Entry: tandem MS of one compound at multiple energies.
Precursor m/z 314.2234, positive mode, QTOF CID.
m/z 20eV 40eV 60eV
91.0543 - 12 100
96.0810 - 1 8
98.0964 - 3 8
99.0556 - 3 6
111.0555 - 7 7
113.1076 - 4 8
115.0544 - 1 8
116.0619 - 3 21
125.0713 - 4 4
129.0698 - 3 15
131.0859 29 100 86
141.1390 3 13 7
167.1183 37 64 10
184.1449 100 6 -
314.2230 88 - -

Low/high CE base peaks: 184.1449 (C9H18N3O+) / 91.0543 (C7H7+).
{"adduct": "[M+H]+", "fragments": "184.1449 C9H18N3O+; 167.1183 C9H15N2O+; 141.1390 C8H17N2+; 131.0859 C10H11+; 129.0698 C10H9+; 116.0619 C9H8+; 91.0543 C7H7+", "formula": "C19H27N3O", "smiles": "CN1C2CCC1CN(C(=O)NC1CCCc3ccccc31)CC2"}
